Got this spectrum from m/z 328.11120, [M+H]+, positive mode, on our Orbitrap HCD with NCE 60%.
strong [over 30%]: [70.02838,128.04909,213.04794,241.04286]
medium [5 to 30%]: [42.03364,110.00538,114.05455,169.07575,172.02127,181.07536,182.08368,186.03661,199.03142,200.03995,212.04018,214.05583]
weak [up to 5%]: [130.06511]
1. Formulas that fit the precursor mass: C17H17N3O2S (-0.7 ppm), C11H16F3N3O5 (-0.9 ppm), C12H20F2NO5P (-2.4 ppm), C25H13N (-2.7 ppm), C11H19ClF5NO2 (+4.5 ppm); 29 CHNOPSFCl formulas within 5 ppm
2. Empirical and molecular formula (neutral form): C17H17N3O2S
3. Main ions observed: 241.04286 C13H9N2OS+; 213.04794 C12H9N2S+; 200.03995 C11H8N2S+; 70.02838 C3H4NO+; 42.03364 C2H4N+
4. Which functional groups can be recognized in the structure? amide, benzene ring, morpholine, thiophene, pyrazole
5. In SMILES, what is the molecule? Cc1nn(-c2ccccc2)c2sc(C(=O)N3CCOCC3)cc12
